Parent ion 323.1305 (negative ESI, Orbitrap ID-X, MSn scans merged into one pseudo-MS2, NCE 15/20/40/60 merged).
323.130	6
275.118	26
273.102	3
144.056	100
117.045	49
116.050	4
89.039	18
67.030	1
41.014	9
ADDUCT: [M-H]-
CANDIDATE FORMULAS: C18H25FS2 (-1.2 ppm), C18H17FN4O (-2.7 ppm), C20H20O4 (+5.0 ppm); 23 CHNOPSFCl formulas within 5 ppm
FORMULA: C18H17FN4O
SMILES: Cc1cccc(C(=O)NCCn2cc(-c3ccccc3)nn2)c1F
